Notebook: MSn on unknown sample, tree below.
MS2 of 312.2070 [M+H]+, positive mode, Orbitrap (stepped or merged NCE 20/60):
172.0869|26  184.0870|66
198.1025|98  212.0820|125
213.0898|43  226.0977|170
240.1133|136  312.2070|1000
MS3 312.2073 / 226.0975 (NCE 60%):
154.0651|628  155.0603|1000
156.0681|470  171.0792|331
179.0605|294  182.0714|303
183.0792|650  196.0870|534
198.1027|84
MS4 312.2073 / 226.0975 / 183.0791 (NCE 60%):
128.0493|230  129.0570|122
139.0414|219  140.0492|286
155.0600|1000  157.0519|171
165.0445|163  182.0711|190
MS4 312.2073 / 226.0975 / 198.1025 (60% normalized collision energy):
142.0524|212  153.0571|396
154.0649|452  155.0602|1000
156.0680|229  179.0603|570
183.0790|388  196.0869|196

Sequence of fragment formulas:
C19H26N3O+, minus C6H14 gives C13H12N3O+, minus C2H3O gives C11H9N3+
C19H26N3O+, minus C6H14 gives C13H12N3O+, minus CO gives C12H12N3+
1. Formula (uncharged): C19H25N3O
2. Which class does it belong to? Pyridines and derivatives / 3-pyridinecarbonitriles
3. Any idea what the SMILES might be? CCCCCc1nc(N)c(C#N)c(-c2ccco2)c1CCCC
4. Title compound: 2-amino-5-butyl-4-(furan-2-yl)-6-pentylpyridine-3-carbonitrile
